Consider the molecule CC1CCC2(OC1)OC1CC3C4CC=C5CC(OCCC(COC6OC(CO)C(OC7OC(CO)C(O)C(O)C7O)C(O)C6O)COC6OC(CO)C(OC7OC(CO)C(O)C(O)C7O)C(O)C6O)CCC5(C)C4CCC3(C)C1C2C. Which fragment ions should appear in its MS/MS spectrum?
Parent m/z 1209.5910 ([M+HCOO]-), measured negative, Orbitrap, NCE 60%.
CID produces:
m/e,relative abundance (%),Ion
71.0135,100.0,C3H3O2-
89.0239,94.2,C3H5O3-
101.0239,70.6,C4H5O3-
113.0241,58.0,C5H5O3-
85.0290,49.3,C4H5O2-
